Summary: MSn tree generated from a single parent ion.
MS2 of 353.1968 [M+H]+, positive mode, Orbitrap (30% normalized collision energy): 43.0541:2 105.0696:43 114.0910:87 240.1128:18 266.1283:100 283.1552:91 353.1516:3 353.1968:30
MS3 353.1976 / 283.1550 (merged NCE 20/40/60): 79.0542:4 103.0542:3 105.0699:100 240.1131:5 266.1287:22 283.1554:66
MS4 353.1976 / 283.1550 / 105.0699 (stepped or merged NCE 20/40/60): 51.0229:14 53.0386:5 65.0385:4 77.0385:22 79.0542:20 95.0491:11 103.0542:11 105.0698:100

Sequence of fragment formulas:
C20H25N4O2+, minus C4H6O gives C16H19N4O+, minus C8H10N4O gives C8H9+
FORMULA: C20H24N4O2
NAME: 2-METHYL-N-(2-{1-[(3-METHYLPHENYL)METHYL]-2-OXO-1H,2H,3H-IMIDAZO[4,5-B]PYRIDIN-3-YL}ETHYL)PROPANAMIDE
SMILES: c1(C)cccc(Cn2c(=O)n(CCNC(=O)C(C)C)c3ncccc32)c1
